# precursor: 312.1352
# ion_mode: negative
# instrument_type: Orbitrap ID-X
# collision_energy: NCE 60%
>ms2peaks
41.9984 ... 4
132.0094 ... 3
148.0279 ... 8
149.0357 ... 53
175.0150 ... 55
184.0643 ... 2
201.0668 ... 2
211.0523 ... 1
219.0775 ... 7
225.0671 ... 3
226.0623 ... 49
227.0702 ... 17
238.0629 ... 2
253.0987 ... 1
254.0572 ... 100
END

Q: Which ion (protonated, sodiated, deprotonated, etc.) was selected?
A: [M-H]-
Q: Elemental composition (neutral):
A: C17H19N3O3
Q: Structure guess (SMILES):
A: COc1cc(NC(=O)c2cccnc2)ccc1NC(=O)C(C)C
